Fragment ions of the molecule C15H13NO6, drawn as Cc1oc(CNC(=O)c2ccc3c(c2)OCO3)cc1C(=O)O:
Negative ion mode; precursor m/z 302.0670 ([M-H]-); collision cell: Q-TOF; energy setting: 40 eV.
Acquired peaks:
M/Z | I(rel)
---: | ---:
200.0355 | 100
228.0292 | 82
202.0518 | 55
93.0345 | 37
120.0211 | 31
171.0303 | 20
170.0602 | 16
